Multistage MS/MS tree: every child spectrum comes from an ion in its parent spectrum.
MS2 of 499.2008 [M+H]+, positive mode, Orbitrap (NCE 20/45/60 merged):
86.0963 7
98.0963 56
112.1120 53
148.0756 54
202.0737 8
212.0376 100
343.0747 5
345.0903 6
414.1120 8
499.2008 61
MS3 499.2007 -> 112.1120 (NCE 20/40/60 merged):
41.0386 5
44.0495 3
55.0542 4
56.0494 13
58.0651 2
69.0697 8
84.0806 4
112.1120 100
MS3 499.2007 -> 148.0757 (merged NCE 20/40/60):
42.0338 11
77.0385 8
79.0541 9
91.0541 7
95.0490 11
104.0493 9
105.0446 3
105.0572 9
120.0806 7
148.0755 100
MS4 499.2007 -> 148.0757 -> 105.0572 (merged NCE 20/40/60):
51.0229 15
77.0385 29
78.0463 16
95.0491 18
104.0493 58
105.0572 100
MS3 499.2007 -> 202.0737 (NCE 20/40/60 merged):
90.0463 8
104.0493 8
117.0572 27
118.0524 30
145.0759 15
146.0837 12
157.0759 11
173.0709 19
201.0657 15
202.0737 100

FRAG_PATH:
C25H31N4O5S+ -(C18H17N3O5S)-> C7H14N+
C25H31N4O5S+ -(C16H21N3O4S)-> C9H10NO+ -(C2H3O)-> C7H7N+
- Molecular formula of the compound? C25H30N4O5S
- Structure, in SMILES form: CN(C)S(=O)(=O)c1ccc(C(O)=C2C(=O)C(=O)N(CCN3CCCCC3)C2c2cccnc2)cc1
